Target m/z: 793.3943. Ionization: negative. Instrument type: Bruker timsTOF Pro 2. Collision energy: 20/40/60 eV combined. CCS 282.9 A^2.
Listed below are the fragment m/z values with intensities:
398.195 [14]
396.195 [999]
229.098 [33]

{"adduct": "[2M-H]-", "formula": "C22H27N3O4", "precursor_ion": "C44H53N6O8-", "rdbe": "11", "groups": "amide; lactam; methoxy; benzene ring; pyridine", "smiles": "COc1cc(OC)cc(-c2cccc(NC(=O)C3CC(=O)N(C(C)(C)C)C3)n2)c1"}
